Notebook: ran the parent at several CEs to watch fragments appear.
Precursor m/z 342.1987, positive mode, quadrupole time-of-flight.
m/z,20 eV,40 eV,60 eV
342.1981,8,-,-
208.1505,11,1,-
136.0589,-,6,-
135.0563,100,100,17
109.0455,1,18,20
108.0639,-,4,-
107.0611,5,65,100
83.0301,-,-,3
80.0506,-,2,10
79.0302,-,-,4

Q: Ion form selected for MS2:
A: [M+H]+
Q: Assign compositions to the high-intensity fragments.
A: 208.1505 C13H19FN+, 135.0563 C7H7N2O+, 109.0455 C7H6F+
Q: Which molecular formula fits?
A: C20H24FN3O
Q: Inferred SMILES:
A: O=C(CCc1ccncn1)N(Cc1ccccc1F)C1CCCCC1
